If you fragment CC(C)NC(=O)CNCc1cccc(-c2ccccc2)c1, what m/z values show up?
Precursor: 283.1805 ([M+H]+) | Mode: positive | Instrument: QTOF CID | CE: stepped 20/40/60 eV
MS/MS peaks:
abundant (over 30%) | 165.070 [C13H9+] 167.086 [C13H11+]
less abundant (5 to 30%) | 152.062 [C12H8+] 283.181 [C18H23N2O+]
low abundance (up to 5%) | 128.062 141.070 151.055 [C12H7+] 196.112 [C14H14N+]
